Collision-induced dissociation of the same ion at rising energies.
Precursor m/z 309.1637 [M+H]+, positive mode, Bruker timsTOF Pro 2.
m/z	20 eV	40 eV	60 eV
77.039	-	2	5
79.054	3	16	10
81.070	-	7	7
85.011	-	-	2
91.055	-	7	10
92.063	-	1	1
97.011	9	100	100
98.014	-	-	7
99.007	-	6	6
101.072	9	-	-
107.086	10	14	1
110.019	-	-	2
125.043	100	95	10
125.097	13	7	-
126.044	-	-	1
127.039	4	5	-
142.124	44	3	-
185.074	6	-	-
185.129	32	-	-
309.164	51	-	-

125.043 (C7H9S+) dominates at low energy and 97.011 (C5H5S+) at high energy.
fragments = 185.129 C9H17N2O2+; 142.124 C8H16NO+; 125.097 C8H13O+; 125.043 C7H9S+; 107.086 C8H11+; 97.011 C5H5S+; 79.054 C6H7+
formula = C16H24N2O2S
smiles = CCC(NC(=O)NC1CCCC2OCCC12)c1cccs1
name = 3-(octahydro-1-benzofuran-4-yl)-1-[1-(thiophen-2-yl)propyl]urea
